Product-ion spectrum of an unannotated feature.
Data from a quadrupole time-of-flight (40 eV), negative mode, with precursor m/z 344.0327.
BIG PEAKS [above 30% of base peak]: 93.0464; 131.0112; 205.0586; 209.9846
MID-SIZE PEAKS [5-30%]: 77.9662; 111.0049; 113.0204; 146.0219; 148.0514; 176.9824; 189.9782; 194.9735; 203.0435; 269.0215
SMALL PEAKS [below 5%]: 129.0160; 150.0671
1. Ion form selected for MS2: [M-H]-
2. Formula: C13H10F3N3O3S
3. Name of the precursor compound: N-(pyridin-3-yl)-2-(2,4,5-trifluorobenzenesulfonamido)acetamide
4. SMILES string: O=C(CNS(=O)(=O)c1cc(F)c(F)cc1F)Nc1cccnc1
